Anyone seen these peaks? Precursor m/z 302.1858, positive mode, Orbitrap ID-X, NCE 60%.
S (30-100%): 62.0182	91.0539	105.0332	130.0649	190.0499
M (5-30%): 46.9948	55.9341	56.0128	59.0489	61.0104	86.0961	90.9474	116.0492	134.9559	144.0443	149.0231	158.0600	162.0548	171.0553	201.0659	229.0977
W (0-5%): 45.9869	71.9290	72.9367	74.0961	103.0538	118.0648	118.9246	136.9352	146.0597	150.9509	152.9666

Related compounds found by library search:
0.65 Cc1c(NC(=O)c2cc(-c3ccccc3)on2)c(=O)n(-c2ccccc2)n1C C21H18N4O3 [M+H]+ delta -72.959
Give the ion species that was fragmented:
[M+H]+
Formula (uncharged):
C17H23N3O2
MS2 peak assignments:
171.0553 C10H7N2O+; 130.0649 C9H8N+; 116.0492 C8H6N+; 86.0961 C5H12N+; 56.0128 C2H2NO+
To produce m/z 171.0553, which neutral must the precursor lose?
C7H17NO
What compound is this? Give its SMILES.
c1c(C(=O)NCCCN(CC)CC)noc1-c1ccccc1
